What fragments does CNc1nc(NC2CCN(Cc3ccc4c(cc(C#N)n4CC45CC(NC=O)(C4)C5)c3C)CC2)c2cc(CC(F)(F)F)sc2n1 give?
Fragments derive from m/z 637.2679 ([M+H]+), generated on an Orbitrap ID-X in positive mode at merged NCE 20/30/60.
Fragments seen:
strong (>30%): 96.081 169.076 292.145
medium (5-30%): 79.054 80.049 81.057
weak (<5%): 94.065 95.049 124.075 208.100 223.123
